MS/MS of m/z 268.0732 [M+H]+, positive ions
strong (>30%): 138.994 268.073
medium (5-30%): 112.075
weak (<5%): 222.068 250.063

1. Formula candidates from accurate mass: C13H14ClNO3 (-1.1 ppm), C9H12F3N3OS (+2.3 ppm), C8H14ClF4NO2 (+3.8 ppm); 16 CHNOPSFCl formulas within 5 ppm
2. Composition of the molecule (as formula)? C13H14ClNO3
3. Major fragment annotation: 250.063 C13H13ClNO2+; 222.068 C12H13ClNO+; 138.994 C7H4ClO+; 112.075 C6H10NO+
4. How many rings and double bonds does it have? 7
5. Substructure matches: carboxylic acid, amide, benzene ring, piperidine, aryl chloride
6. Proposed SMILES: O=C(O)C1CCN(C(=O)c2ccc(Cl)cc2)CC1
7. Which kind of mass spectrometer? Orbitrap ID-X
8. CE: 20% (normalized)
